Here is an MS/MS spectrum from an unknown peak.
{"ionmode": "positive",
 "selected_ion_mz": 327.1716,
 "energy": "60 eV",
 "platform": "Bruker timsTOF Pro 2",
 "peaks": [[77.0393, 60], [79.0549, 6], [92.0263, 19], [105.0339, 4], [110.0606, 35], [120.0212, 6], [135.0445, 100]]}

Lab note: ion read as [M+H]+, so M = 327.1716 - 1.0073 = 326.1643 Da.
Formula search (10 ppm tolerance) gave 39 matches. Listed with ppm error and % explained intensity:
C16H23FN2O4 +0.4 ppm, 100%
C19H22N2O3 +3.9 ppm, 100%
C16H26N2O3S -6.4 ppm, 100%
Tie-break: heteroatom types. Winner C19H22N2O3 (+3.9 ppm, RDBE 10); runner-up C16H23FN2O4 needs more element kinds.
Explaining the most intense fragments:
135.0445 C8H7O2+, loss of C11H16N2O; methylenedioxybenzyl or methoxybenzoyl
120.0212 C7H4O2+, loss of C12H19N2O
110.0606 C6H8NO+, loss of C13H15NO2
92.0263 C6H4O+, loss of C13H19N2O2
77.0393 C6H5+, loss of C13H18N2O3; phenyl
Assign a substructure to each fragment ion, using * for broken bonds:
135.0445 *C(=O)c1ccccc1OC
120.0212 *Oc1ccccc1C(*)=O
110.0606 *Oc1ccncc1C
92.0263 *Oc1ccccc1*
Best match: 4-{[1-(2-methoxybenzoyl)piperidin-4-yl]oxy}-3-methylpyridine (C19H22N2O3), SMILES COc1ccccc1C(=O)N1CCC(Oc2ccncc2C)CC1
